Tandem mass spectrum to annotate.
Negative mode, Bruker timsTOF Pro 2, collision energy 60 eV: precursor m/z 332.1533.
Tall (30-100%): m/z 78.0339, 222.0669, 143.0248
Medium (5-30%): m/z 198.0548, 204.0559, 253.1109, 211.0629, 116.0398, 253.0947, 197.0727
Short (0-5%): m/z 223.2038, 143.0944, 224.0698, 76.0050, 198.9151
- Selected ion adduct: [M-H]-
- Monoisotopic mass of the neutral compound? 333.1590
- Can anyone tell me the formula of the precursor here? C19H18N5O-
- Major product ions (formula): 253.1109 C14H13N4O-; 222.0669 C13H8N3O-; 211.0629 C11H7N4O-; 198.0548 C10H6N4O-; 197.0727 C12H9N2O-; 78.0339 C5H4N-
- Identify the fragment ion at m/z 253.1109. C14H13N4O-
- How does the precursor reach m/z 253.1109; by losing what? C5H5N
- State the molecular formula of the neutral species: C19H19N5O
- Unsaturation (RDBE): 13
- What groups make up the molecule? amide, benzene ring, pyridine
- Elucidated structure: O=C(Nc1ccc(-c2nnc3n2CCCCC3)cc1)c1cccnc1
